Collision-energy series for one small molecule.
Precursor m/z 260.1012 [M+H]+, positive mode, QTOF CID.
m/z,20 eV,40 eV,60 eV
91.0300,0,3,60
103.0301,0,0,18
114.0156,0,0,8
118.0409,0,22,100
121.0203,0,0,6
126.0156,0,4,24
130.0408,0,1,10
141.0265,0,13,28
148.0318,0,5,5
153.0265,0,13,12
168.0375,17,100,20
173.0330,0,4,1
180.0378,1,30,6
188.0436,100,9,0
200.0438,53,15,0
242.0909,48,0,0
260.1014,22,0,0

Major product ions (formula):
242.0909 C11H11F3N3+; 200.0438 C8H5F3N3+; 188.0436 C7H5F3N3+
Neutral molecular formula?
C11H12F3N3O
Structure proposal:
CCC(CO)Nc1nc(C(F)(F)F)ccc1C#N
